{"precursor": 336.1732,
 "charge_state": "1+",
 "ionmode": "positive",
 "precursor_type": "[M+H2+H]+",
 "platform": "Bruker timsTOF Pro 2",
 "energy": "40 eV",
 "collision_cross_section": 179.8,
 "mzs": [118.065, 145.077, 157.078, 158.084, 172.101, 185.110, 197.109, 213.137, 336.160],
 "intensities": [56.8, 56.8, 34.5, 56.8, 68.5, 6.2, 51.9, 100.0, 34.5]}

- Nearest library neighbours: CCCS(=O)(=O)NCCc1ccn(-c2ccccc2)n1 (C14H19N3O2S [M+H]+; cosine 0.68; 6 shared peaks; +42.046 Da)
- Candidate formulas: C12H24ClN7S (+0.1 ppm), C17H23N3O2S (-2.5 ppm), C15H17F2N7 (-3.2 ppm), C14H22ClF2N5 (-8.7 ppm), C11H25F2N3O4S (-9.3 ppm); 47 CHNOPSFCl formulas within 10 ppm
- Formula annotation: C17H23N3O2S
- Tentative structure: CCCS(=O)(=O)N1CCCC(c2nc(-c3ccccc3)c[nH]2)C1
